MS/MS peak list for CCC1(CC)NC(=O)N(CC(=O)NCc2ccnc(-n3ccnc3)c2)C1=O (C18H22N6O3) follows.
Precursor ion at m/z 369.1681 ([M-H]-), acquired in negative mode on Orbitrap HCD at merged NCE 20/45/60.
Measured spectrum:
41.998 [0.219],
111.019 [0.045],
125.035 [0.105],
126.043 [0.038],
144.056 [0.087],
155.082 [0.545],
169.098 [0.032],
230.104 [0.105],
325.105 [0.099],
340.129 [0.030],
369.168 [1.000]
